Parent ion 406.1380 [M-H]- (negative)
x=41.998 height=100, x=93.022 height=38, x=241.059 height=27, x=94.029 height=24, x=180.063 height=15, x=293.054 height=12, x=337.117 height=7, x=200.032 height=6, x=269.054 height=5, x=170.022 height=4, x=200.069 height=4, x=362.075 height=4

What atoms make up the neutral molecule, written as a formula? C20H20F3N3O3. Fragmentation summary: 337.117 C17H16F3N2O2-, 293.054 C14H8F3N2O2-, 241.059 C11H8F3N2O-, 200.032 C9H5F3NO-, 180.063 C10H8F2N-, 94.029 C5H4NO-, 93.022 C5H3NO-, 41.998 CNO-. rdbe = 11. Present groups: amide; lactam; benzene ring; pyridine; piperazine; trifluoromethyl. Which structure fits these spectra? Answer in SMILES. CC(C)Oc1cncc(C(=O)N2CCNC(=O)C2c2ccc(C(F)(F)F)cc2)c1. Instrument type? Orbitrap ID-X. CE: 45% (normalized).
